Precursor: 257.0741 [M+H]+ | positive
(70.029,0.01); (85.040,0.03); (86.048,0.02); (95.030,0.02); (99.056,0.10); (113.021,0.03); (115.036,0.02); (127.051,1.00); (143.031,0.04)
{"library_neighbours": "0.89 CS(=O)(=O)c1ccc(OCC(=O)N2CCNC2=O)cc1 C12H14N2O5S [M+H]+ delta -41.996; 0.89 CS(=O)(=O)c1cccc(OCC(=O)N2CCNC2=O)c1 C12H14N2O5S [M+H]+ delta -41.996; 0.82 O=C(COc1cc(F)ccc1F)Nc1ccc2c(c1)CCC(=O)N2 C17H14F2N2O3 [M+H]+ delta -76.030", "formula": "C11H10F2N2O3", "fragments": "143.031 C7H5F2O+, 99.056 C4H7N2O+", "rdbe": "7", "smiles": "O=C(COc1ccc(F)cc1F)N1CCNC1=O", "instrument": "Bruker timsTOF Pro 2", "collision_energy": "20/40/60 eV combined", "ccs": "151.5"}
